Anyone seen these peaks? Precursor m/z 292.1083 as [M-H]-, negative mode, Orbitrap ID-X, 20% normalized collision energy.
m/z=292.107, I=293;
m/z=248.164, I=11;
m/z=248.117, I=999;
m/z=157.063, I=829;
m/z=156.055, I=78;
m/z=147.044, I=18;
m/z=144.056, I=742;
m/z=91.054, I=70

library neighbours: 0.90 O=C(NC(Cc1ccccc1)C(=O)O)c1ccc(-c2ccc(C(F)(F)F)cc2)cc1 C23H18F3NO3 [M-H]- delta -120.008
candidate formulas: C9H19N5O4S (-0.7 ppm), C14H19ClF3N (-0.8 ppm), C12H15F4N3O (+1.5 ppm), C17H15N3O2 (-2.9 ppm), C11H20ClN3O4 (+4.6 ppm); 13 CHNOPSFCl formulas within 5 ppm
formula: C17H15N3O2
neutral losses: CO2 (carbon dioxide) to 248.117
smiles: O=C(O)C(Cc1ccccc1)Nc1ncnc2ccccc12
